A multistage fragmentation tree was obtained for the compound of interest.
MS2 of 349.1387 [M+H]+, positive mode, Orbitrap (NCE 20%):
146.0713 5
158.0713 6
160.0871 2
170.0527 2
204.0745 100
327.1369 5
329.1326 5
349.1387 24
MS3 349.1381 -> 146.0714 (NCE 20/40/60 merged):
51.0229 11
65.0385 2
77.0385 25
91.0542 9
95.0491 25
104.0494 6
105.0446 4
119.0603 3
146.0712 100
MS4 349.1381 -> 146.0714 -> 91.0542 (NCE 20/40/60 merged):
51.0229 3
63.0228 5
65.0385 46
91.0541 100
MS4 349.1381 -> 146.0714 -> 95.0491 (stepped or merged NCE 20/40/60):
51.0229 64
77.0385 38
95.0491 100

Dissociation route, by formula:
C16H16F3N6+ -(C8H8F3N3)-> C8H8N3+ -(CHN3)-> C7H7+
FORMULA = C16H15F3N6
SMILES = FC(F)(F)c1cc2n(n1)CCN(Cc1nncn1-c1ccccc1)C2
